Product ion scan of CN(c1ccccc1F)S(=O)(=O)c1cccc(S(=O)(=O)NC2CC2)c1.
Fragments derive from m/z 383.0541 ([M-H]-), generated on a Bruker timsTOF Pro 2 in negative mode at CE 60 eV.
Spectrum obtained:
ProductMz | Abund | Ion
---: | ---: | ---:
63.9635 | 74 | O2S-
91.9948 | 22 | 
119.0044 | 20 | C3H5NO2S-
123.9990 | 29 | C6H4OS-
124.0568 | 100 | C7H7FN-
139.9934 | 66 | C6H4O2S-
141.0012 | 60 | C6H5O2S-
195.0372 | 29 | 
